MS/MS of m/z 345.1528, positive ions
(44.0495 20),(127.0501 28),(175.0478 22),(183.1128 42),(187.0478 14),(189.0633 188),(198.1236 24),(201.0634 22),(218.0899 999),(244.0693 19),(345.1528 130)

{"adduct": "[M+H]+", "candidate_formulas": "C20H22ClFN2 (-0.1 ppm), C15H19F3N4O2 (-1.4 ppm), C11H29N4O2PS2 (-4.2 ppm); 33 CHNOPSFCl formulas within 5 ppm", "formula": "C15H19F3N4O2", "fragments": "218.0899 C9H11F3N3+, 189.0633 C8H8F3N2+, 183.1128 C9H15N2O2+", "smiles": "CC(C)CNC(=O)N1CCN(c2ccnc(C(F)(F)F)c2)C(=O)C1", "name": "N-(2-Methylpropyl)-3-oxo-4-[2-(trifluoromethyl)pyridin-4-yl]piperazine-1-carboxamide", "instrument": "Orbitrap ID-X", "collision_energy": "30% (normalized)"}
